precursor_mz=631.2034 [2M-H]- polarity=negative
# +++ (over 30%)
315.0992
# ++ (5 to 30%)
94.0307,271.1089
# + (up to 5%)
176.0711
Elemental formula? C16H16N2O5. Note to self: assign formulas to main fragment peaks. 315.0992 C16H15N2O5-, 271.1089 C15H15N2O3-, 176.0711 C10H10NO2-, 94.0307 C5H4NO-. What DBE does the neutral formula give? 10. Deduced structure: o1c(Cn2ccccc2=O)ccc1C(=O)N1CCCC1C(=O)O. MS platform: Bruker timsTOF Pro 2. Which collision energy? 40 eV. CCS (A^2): 235.6.
